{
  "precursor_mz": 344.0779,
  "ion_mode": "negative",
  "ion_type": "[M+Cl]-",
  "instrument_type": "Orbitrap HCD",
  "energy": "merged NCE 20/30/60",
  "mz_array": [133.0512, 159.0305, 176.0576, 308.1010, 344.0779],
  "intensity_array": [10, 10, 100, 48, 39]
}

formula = C12H15N5O5
name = sangivamycin
smiles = NC(=O)c1cn(C2OC(CO)C(O)C2O)c2ncnc(N)c12
main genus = Streptomyces
